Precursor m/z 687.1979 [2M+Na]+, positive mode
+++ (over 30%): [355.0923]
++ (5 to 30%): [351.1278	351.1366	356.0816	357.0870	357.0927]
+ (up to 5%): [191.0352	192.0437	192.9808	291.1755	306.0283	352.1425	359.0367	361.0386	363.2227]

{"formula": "C16H17ClN4O2", "smiles": "CC(C(=O)NC1CCN(c2ccc(Cl)cc2)C1=O)n1cccn1", "instrument": "Bruker timsTOF Pro 2", "collision_energy": "60 eV", "ccs": "249.1"}
